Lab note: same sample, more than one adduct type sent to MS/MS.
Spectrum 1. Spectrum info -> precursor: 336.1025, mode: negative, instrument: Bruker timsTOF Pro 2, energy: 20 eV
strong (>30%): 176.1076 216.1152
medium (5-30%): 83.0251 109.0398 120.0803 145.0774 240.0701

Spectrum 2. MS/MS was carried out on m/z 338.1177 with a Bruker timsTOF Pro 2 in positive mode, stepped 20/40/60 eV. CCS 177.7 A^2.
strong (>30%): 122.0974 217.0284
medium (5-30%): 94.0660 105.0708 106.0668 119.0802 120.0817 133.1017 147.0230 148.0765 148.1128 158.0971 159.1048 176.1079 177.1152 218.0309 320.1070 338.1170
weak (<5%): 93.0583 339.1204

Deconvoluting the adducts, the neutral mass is 337.1098 from 336.1025 as [M-H]-; 337.1104 from 338.1177 as [M+H]+.
formula: C15H19N3O4S
fragments: from the [M+H]+ precursor, 320.1070 C15H18N3O3S+; 177.1152 C11H15NO+; 176.1079 C11H14NO+; 159.1048 C11H13N+; 122.0974 C8H12N+
smiles: CCc1ccc(NC(=O)C(C)S(=O)(=O)Cc2noc(C)n2)cc1
